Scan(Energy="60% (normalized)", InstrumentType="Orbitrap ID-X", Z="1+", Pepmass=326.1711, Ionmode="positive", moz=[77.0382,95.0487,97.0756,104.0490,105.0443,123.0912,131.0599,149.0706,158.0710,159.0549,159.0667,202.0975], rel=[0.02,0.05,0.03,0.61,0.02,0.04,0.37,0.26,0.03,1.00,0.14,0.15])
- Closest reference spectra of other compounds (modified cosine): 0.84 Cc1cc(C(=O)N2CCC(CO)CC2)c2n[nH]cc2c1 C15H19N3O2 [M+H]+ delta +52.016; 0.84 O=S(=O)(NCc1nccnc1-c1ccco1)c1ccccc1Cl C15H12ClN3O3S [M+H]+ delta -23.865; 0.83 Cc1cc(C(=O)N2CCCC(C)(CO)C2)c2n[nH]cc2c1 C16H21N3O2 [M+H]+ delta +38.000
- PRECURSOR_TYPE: [M+H]+
- What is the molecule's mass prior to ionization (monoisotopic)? 325.1651
- Molecular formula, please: C16H19N7O
- Main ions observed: 159.0667 C8H7N4+, 149.0706 C8H9N2O+, 123.0912 C7H11N2+, 104.0490 C7H6N+
- Annotated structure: Cc1cc(C)n(CCNC(=O)c2ccc(C)c(-n3cnnn3)c2)n1
- Name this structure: EiM08-40251
